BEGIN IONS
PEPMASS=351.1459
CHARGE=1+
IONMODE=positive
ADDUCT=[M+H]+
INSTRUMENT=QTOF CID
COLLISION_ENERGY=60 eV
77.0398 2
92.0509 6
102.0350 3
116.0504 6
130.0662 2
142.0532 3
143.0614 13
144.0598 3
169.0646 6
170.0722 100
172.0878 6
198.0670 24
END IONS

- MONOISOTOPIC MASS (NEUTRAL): 350.1379
- What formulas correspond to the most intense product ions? 198.0670 C11H8N3O+, 172.0878 C10H10N3+, 170.0722 C10H8N3+, 116.0504 C8H6N+, 92.0509 C6H6N+
- What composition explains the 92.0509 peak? C6H6N+
- Fragment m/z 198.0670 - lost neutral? C8H11NO2
- Give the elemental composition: C19H18N4O3
- What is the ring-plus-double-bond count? 13
- Identify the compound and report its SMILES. C(=O)(Nc1cccc(OCCO)c1)c1ccc(Nc2ncccn2)cc1
